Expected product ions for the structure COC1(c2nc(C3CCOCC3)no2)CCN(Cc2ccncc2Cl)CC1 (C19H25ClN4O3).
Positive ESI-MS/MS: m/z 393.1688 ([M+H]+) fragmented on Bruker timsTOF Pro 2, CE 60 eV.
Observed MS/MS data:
126.0110 (100) C6H5ClN+, 155.0375 (36) C7H8ClN2+, 123.0557 (28) C6H7N2O+, 98.0604 (15),
80.0493 (10) C5H6N+, 90.0341 (9) C6H4N+
